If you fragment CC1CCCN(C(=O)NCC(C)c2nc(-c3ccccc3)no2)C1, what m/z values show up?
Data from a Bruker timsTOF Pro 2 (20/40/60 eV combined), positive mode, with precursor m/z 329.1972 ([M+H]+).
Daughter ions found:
83.0869 14 C6H11+
84.0827 9 C5H10N+
98.0975 9 C6H12N+
100.1131 34 C6H14N+
119.0611 10 C7H7N2+
126.0922 100 C7H12NO+
143.1185 9 C7H15N2O+
145.0405 7 C8H5N2O+
187.0874 8 C11H11N2O+
230.0934 37 C12H12N3O2+
329.1981 43 C18H25N4O2+
Ion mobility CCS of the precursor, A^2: 181.0
